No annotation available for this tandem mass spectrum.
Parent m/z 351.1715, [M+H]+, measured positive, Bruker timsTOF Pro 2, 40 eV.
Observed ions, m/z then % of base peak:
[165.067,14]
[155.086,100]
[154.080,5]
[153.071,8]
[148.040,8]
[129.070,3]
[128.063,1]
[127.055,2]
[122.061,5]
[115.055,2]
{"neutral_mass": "350.1630", "precursor_ion": "C21H23N2O3+", "fragments": "165.067 C8H9N2O2+, 155.086 C12H11+, 154.080 C12H10+, 153.071 C12H9+, 148.040 C8H6NO2+, 122.061 C7H8NO+", "formula": "C21H22N2O3", "rdbe": "12", "groups": "ester; amide; methoxy; benzene ring", "smiles": "COC(=O)c1[nH]c(C)c(C(=O)NC(C)c2ccc3ccccc3c2)c1C", "name": "methyl 3,5-dimethyl-4-{[1-(naphthalen-2-yl)ethyl]carbamoyl}-1H-pyrrole-2-carboxylate"}
